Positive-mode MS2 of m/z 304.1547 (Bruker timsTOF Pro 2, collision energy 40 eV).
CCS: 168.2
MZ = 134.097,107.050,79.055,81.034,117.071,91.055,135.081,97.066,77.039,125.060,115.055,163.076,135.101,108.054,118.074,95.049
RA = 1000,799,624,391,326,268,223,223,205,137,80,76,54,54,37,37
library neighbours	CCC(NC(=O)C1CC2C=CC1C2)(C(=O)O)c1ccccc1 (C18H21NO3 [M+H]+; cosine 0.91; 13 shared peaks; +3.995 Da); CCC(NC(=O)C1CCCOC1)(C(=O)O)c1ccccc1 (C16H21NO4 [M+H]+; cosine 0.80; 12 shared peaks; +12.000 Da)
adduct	[M+H]+
formula	C17H21NO4
precursor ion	C17H22NO4+
diagnostic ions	77.039 = phenyl
groups	carboxylic acid; amide; benzene ring
smiles	CCC(NC(=O)C1CC2CCC1O2)(C(=O)O)c1ccccc1
name	2-({7-oxabicyclo[2.2.1]heptan-2-yl}formamido)-2-phenylbutanoic acid
